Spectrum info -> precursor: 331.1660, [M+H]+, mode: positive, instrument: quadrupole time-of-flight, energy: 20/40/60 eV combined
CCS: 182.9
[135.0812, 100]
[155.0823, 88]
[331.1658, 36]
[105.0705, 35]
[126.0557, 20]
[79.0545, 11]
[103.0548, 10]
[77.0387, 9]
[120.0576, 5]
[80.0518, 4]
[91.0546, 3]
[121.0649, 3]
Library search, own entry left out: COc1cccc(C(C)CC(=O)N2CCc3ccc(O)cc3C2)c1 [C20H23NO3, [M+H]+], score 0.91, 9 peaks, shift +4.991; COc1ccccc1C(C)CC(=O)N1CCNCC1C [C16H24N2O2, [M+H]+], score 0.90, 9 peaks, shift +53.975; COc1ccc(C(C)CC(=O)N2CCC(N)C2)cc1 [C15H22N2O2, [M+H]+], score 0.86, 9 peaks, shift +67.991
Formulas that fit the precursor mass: C18H22N2O4 (+2.3 ppm), C9H27N6O3PS (-4.8 ppm), C16H19FN6O (-5.2 ppm), C19H23FN2S (+6.4 ppm); 48 CHNOPSFCl formulas within 10 ppm
What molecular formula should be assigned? C18H22N2O4
Give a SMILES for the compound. C(O)c1cc(C2CN(C(=O)CC(C)c3ccccc3OC)C2)no1
